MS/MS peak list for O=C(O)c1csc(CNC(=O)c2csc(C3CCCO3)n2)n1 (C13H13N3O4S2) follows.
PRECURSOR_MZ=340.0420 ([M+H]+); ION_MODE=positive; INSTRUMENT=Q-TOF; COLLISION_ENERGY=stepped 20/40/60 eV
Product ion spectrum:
<mz_array>71.050 98.006 111.986 136.022 141.012 141.996 152.017 164.017 179.028 182.027 193.044 194.010 200.038 278.042 322.032 340.043</mz_array>
<intensity_array>25 7 9 8 10 22 2 13 4 100 6 3 6 10 58 65</intensity_array>
<label>"C4H7O+" "C4H4NS+" "C4H2NOS+" "C7H6NS+" "C5H5N2OS+" "C5H4NO2S+" "C7H6NOS+" "C8H6NOS+" "C8H7N2OS+" "C8H8NO2S+" "C9H9N2OS+" "" "" "C12H12N3OS2+" "C13H12N3O3S2+" "C13H14N3O4S2+"</label>
